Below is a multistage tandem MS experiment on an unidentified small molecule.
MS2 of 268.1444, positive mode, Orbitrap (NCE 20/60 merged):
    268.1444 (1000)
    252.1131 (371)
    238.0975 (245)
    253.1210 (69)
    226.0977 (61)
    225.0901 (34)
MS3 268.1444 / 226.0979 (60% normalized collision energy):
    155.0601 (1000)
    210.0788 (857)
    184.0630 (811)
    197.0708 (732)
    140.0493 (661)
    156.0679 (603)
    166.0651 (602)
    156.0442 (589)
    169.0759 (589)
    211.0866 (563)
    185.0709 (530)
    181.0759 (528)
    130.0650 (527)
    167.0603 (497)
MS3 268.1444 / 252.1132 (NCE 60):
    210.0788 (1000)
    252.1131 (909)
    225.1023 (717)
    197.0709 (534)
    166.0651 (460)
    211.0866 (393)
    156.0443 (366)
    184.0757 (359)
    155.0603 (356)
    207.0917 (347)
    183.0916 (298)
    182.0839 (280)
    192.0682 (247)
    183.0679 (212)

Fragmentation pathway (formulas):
C16H18N3O+, minus C3H6 gives C13H12N3O+
C16H18N3O+, minus CH4 gives C15H14N3O+
1. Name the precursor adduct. [M+H]+
2. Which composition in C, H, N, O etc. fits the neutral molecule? C16H17N3O
3. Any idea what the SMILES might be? CC(C)c1cc(-c2cncn2C)c2cccc(O)c2n1
